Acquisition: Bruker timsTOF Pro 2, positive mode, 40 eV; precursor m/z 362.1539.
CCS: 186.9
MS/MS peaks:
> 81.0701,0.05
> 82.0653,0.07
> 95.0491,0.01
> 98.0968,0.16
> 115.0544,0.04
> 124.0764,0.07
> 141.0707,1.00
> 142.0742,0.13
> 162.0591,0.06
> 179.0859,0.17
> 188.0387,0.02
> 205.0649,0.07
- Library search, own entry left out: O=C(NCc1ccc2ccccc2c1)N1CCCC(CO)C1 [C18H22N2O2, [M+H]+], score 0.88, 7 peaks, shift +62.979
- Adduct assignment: [M+H]+
- Which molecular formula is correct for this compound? C18H23N3O3S
- Does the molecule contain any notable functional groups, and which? sulfonamide; urea; benzene ring; piperidine
- Best-matching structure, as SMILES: NS(=O)(=O)CC1CCN(C(=O)NCc2ccc3ccccc3c2)CC1
